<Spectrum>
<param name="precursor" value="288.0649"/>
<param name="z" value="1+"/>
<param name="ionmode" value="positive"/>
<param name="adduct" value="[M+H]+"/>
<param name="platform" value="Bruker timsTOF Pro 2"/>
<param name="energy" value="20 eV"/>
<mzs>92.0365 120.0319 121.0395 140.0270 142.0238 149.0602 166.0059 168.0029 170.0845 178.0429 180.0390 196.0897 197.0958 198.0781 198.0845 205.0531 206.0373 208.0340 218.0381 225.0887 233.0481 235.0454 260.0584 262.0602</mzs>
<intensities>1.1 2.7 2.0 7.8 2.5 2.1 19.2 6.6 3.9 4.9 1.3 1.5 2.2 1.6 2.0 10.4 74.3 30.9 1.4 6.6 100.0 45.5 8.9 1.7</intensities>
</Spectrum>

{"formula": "C13H10ClN5O", "smiles": "Cc1cc(Cl)ccc1NC(=O)c1ccc2nnnn2c1"}
